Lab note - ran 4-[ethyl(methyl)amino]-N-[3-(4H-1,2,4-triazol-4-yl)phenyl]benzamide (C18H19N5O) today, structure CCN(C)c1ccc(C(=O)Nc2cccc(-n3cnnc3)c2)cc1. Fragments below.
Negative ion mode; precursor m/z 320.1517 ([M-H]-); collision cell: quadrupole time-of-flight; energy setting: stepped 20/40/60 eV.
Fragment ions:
158.0358:17;
185.0469:4 C9H5N4O-;
263.0942:3 C15H11N4O-;
290.1055:70 C16H12N5O-;
320.1527:100 C18H18N5O-
CCS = 188.2
